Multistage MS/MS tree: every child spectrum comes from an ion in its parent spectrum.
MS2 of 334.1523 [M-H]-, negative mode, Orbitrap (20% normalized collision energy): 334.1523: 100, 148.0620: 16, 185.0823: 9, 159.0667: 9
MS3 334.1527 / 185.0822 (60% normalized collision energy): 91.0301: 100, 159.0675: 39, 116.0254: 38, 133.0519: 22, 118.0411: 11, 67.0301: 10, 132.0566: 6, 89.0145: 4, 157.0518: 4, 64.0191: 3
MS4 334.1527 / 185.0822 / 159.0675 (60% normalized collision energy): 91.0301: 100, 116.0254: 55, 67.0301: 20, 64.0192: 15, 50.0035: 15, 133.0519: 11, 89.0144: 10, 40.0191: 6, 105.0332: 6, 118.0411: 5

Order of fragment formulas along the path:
C16H16N9-, minus C6H7N5 gives C10H9N4-, minus C2H2 gives C8H7N4-
formula: C16H17N9
smiles: Cn1cnc2c(N3CCN(c4ncnc5cc[nH]c45)CC3)ncnc21
